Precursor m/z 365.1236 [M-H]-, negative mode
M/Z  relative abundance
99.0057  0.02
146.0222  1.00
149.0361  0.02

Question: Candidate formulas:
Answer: C9H19ClF4N8O (+0.6 ppm), C17H17F3N4O2 (+1.4 ppm), C14H18F4N4O3 (-1.7 ppm); 102 CHNOPSFCl formulas within 10 ppm
Question: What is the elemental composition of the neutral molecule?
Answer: C17H17F3N4O2
Question: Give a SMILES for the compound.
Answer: O=C(NCc1cccc(N2CCOCC2)n1)c1cncc(C(F)(F)F)c1
Question: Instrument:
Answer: Bruker timsTOF Pro 2
Question: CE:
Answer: 40 eV
Question: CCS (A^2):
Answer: 191.7
